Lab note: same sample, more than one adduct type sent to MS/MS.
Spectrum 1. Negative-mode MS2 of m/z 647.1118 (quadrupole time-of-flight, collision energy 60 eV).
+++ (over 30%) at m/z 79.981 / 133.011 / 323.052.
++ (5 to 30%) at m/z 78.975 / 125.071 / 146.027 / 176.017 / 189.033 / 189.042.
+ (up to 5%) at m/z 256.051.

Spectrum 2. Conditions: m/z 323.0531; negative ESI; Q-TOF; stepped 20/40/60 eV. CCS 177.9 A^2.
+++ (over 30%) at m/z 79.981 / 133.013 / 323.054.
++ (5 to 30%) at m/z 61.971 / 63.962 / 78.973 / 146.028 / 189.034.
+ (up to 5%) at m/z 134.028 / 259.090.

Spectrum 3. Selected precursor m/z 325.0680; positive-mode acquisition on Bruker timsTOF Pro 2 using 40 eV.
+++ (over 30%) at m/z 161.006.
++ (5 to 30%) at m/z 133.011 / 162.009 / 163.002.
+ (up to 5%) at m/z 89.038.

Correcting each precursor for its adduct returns 324.0595 from 647.1118 as [2M-H]-; 324.0604 from 323.0531 as [M-H]-; 324.0607 from 325.0680 as [M+H]+.
Deduce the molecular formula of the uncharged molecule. C14H16N2O3S2
Fragment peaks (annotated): from the [2M-H]- precursor, 189.033 C6H9N2O3S-; 146.027 C5H8NO2S-; 133.011 C8H5S-; 79.981 H2NO2S-
Any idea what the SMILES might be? NS(=O)(=O)CC1CCN(C(=O)c2cc3ccccc3s2)C1
Annotated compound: [1-(1-benzothiophene-2-carbonyl)pyrrolidin-3-yl]methanesulfonamide
